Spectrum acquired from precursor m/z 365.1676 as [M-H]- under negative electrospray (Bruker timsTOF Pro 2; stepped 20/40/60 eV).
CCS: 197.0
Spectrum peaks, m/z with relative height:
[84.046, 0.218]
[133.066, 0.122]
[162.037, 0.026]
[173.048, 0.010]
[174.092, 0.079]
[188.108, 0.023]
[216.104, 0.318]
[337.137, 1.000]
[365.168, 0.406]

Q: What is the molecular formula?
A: C22H23FN2O2
Q: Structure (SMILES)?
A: O=C(NC1(c2ccc(F)cc2)CCC1)c1cccc(CN2CCCC2=O)c1
Q: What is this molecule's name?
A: N-[1-(4-fluorophenyl)cyclobutyl]-3-[(2-oxopyrrolidin-1-yl)methyl]benzamide
